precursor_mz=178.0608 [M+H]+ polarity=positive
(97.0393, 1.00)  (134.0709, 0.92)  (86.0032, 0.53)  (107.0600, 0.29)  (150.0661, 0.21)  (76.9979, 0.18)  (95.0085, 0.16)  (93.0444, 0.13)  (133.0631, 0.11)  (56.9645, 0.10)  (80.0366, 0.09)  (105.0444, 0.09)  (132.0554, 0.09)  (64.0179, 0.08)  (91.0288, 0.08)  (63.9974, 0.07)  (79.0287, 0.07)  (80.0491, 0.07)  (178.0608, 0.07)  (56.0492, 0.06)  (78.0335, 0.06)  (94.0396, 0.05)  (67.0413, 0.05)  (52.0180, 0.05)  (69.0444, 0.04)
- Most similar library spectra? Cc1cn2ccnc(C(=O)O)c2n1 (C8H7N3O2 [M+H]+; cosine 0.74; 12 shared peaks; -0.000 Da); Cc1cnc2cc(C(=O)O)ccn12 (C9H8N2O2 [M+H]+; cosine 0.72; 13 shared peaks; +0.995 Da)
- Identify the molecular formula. C8H7N3O2
- So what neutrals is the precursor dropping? CO (carbon monoxide) to 150.0661; CO2 (carbon dioxide) to 134.0709; CH2O2 (formic acid (or H2O + CO)) to 132.0554
- Proposed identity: 2-methylimidazo[1,2-a]pyrimidine-3-carboxylic acid
- Can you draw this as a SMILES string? Cc1nc2ncccn2c1C(=O)O
- Instrument: Orbitrap ID-X
- Collision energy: NCE 60%
